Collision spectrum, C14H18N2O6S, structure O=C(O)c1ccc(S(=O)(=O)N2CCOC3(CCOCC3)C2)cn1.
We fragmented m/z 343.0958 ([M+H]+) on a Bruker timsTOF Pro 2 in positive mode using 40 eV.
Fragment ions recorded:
high [above 30% of base peak]: 97.0652, 190.0541
mid [5-30%]: 112.0764, 126.0921, 156.1026, 249.1234, 297.0908
low [below 5%]: 96.0816, 106.0291, 108.0810, 122.0241, 136.0073, 138.0922, 149.0714, 201.0331, 220.0631
